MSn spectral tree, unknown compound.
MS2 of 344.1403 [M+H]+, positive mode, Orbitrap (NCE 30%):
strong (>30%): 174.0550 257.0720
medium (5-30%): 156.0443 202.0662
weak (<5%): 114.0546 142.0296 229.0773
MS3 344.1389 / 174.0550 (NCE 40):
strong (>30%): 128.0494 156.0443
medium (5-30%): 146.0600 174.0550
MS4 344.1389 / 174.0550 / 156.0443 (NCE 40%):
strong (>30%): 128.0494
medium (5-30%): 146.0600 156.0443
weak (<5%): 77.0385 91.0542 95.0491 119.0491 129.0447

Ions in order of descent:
C18H19FN3O3+, minus C8H11FN2O gives C10H8NO2+, minus H2O gives C10H6NO+
Q: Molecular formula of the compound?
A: C18H18FN3O3
Q: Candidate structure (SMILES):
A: Cc1ccc(NC(=O)c2ccc(F)cn2)cc1C(=O)N1CCOCC1
